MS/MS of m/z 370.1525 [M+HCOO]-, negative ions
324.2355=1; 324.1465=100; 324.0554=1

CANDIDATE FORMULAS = C9H21ClFN9O (+0.4 ppm), C17H19N5O2 (+1.3 ppm), C14H20FN5O3 (-2.2 ppm), C17H27NOS2 (+2.7 ppm); 15 CHNOPSFCl formulas within 5 ppm
FORMULA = C17H19N5O2
FRAGMENTS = 324.1465 C17H18N5O2-
SMILES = CCOc1cccc(CNc2nn[nH]n2)c1OCc1ccccc1
INSTRUMENT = Orbitrap ID-X
COLLISION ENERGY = NCE 15
